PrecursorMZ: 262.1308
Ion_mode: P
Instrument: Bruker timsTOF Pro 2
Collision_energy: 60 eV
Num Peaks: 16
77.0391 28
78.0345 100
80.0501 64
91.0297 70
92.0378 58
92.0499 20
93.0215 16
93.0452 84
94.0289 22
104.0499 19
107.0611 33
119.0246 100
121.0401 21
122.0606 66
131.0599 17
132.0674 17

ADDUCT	[M+H]+
FORMULA	C12H15N5O2
FRAGMENTS	122.0606 C7H8NO+, 80.0501 C5H6N+, 78.0345 C5H4N+
SMILES	N1(C(=O)c2ccc3nnnn3c2)CCOC(CC)C1
